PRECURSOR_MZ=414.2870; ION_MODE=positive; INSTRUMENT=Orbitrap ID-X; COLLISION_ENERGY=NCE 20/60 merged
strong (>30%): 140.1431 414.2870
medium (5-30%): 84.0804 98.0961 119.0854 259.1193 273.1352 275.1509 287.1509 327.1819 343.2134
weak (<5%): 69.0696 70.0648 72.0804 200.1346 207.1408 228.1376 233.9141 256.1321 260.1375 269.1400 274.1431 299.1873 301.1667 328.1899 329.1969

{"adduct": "[M+H]+", "neutral_mass": "413.2791", "precursor_ion": "C23H36N5O2+", "fragments": "343.2134 C19H27N4O2+; 287.1509 C15H19N4O2+; 140.1431 C9H18N+; 98.0961 C6H12N+; 84.0804 C5H10N+", "neutral_losses": "C4H9N (pyrrolidine) to 343.2134", "diagnostic_ions": "70.0648 = pyrrolinium (proline/pyrrolidine immonium)", "formula": "C23H35N5O2", "rdbe": "9", "groups": "methoxy; tertiary amine; aniline nitrogen; benzene ring; pyrrolidine; pyrimidine", "smiles": "COc1cc2nc(N3CCCC3)nc(NCCCCCN3CCCC3)c2cc1OC"}
